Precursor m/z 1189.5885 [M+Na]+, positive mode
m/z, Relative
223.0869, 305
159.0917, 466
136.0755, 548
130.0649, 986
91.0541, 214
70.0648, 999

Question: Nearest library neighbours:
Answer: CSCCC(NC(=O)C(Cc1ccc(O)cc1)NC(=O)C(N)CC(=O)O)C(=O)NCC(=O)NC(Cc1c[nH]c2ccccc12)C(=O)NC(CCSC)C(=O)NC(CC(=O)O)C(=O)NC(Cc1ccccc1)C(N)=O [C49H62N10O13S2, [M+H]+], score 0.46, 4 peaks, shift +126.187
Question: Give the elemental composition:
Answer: C56H78N16O12
Question: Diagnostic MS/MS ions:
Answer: 159.0917 = tryptophan immonium; 136.0755 = tyrosine immonium; 130.0649 = indolylmethyl (quinolinium); 91.0541 = benzyl/tropylium
Question: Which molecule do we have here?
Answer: Alarelin
Question: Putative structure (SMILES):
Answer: CCNC(=O)C1CCCN1C(=O)C(CCCN=C(N)N)NC(=O)C(CC(C)C)NC(=O)C(C)NC(=O)C(Cc1ccc(O)cc1)NC(=O)C(CO)NC(=O)C(Cc1c[nH]c2ccccc12)NC(=O)C(Cc1cnc[nH]1)NC(=O)C1CCC(=O)N1
Question: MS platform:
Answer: Orbitrap ID-X
Question: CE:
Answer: NCE 60%
